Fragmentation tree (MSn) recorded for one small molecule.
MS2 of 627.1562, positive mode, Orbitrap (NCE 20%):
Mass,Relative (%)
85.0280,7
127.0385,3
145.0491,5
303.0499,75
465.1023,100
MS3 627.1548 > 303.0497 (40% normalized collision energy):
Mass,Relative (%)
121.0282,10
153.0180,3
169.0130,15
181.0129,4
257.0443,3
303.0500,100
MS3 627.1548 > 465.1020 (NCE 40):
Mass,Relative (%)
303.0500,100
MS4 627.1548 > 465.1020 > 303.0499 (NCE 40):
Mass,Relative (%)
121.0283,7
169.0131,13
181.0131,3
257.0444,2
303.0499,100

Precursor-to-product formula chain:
C27H31O17+ -(C12H20O10)-> C15H11O7+
C27H31O17+ -(C6H10O5)-> C21H21O12+ -(C6H10O5)-> C15H11O7+
Question: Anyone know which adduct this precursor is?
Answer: [M+H]+
Question: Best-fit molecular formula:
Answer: C27H30O17
Question: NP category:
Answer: Shikimates and Phenylpropanoids > Flavonoids
Question: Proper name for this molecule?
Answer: Linocinamarin
Question: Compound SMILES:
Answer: O=c1c(OC2OC(CO)C(O)C(O)C2O)c(-c2ccc(O)cc2)oc2c(OC3OC(CO)C(O)C(O)C3O)c(O)cc(O)c12
Question: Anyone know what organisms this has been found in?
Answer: Rhodiola rosea
